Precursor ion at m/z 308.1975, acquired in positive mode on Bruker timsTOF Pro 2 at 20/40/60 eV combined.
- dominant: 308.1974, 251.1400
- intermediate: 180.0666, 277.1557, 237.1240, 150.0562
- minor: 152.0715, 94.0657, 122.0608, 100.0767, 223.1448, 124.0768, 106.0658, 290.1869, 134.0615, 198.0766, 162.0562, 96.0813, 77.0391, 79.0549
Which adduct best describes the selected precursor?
[M+H]+
What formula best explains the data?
C16H25N3O3
Elemental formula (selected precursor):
C16H26N3O3+
Enter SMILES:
CC1CN(C(=O)c2coc(C3CCOCC3)n2)CC(C)N1C
